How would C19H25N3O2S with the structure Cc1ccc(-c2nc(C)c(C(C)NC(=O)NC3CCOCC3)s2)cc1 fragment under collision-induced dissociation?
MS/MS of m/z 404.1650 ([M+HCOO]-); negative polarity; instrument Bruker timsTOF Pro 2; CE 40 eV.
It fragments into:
- High (above 30% of base peak): 188.0542 [C11H10NS-]
- Mid (5-30%): 70.9961 169.0981 [C8H13N2O2-] 140.0177 231.0997 140.0214 96.0470 [C5H6NO-] 231.0892
- Low (below 5%): 143.0826 [C6H11N2O2-]
Collision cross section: 208.9
